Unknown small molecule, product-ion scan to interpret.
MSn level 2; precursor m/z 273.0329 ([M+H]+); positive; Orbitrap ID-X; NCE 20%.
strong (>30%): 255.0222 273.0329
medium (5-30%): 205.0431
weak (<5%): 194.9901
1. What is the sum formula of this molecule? C13H8N2O3S
2. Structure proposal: O=C(O)c1cnc2scc(-c3ccccc3)n2c1=O
